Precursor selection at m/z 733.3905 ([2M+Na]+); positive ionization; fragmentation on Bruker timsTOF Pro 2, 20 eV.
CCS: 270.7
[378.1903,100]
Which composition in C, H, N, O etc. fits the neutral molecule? C19H25N5O2
